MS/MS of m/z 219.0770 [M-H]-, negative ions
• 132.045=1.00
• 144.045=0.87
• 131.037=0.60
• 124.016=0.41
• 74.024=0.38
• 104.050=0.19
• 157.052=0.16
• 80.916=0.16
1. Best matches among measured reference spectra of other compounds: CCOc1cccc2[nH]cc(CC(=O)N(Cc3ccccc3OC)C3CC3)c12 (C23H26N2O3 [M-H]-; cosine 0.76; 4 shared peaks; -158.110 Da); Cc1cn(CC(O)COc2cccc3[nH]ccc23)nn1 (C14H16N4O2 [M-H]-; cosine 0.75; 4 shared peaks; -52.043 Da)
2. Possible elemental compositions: C9H14F2N2S (-1.4 ppm), C6H13ClN6O (+1.5 ppm), C11H12N2O3 (-2.3 ppm), C6H12F4N2O2 (+3.6 ppm)
3. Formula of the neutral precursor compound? C11H12N2O3
4. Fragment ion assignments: 157.052 C10H7NO-, 144.045 C9H6NO-, 132.045 C8H6NO-, 131.037 C8H5NO-, 104.050 C7H6N-, 74.024 C2H4NO2-
5. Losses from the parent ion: C2H5NO2 (glycine) to 144.045
6. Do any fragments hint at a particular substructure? 74.024 = glycinate
7. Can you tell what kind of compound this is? Indoles and derivatives / Tryptamines and derivatives
8. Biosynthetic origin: Amino acids and Peptides; Small peptides; Aminoacids
9. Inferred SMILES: NC(Cc1c[nH]c2ccc(O)cc12)C(=O)O
10. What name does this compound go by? 5-hydroxy-L-tryptophan
11. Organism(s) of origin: Homo sapiens
12. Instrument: Orbitrap ID-X
13. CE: 60% (normalized)
